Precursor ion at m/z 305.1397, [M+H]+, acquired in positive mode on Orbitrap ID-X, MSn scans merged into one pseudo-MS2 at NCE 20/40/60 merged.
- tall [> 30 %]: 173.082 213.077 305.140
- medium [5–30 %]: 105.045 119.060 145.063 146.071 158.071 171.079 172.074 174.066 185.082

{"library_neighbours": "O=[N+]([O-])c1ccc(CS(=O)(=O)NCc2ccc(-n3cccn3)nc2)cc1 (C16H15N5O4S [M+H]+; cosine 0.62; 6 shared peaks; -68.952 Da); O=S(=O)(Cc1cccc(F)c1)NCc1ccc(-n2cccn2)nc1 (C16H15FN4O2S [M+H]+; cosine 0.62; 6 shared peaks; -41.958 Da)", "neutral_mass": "304.1324", "formula": "C18H16N4O", "name": "3-PHENYL-N-[2-(PYRIDIN-3-YL)PYRIMIDIN-5-YL]PROPANAMIDE", "smiles": "c1(NC(=O)CCc2ccccc2)cnc(-c2cccnc2)nc1"}
